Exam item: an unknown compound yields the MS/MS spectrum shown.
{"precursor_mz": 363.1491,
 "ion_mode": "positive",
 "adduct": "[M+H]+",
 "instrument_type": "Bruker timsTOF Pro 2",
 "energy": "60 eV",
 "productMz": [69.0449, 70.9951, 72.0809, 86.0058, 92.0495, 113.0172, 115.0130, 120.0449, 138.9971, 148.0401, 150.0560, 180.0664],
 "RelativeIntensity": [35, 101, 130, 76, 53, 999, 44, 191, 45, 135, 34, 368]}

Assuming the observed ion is [M+H]+, M is 363.1491 - 1.0073 = 362.1418 Da.
Mass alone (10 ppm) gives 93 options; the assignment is C17H22N4O3S, error +1.6 ppm, RDBE 9.
Going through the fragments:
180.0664 C9H10NO3+, loss of C8H13N3S
148.0401 C8H6NO2+, loss of C9H17N3OS
120.0449 C7H6NO+, loss of C10H17N3O2S
113.0172 C4H5N2S+, loss of C13H18N2O3
72.0809 C4H10N+, loss of C13H13N3O3S
Pieces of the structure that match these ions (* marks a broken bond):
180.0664 *C(=O)c1[nH]c(C)c(C(=O)OC)c1C
148.0401 *C(=O)c1[nH]c(C)c(C(*)=O)c1C
113.0172 *Cc1csc(N*)n1
72.0809 *N1CCCC1
Verdict: COC(=O)c1c(C)[nH]c(C(=O)Nc2nc(CN3CCCC3)cs2)c1C (formula C17H22N4O3S).
